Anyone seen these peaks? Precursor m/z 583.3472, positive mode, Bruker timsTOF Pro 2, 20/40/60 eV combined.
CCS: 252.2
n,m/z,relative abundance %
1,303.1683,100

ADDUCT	[2M+Na]+
NEUTRAL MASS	280.1787
FORMULA	C15H24N2O3
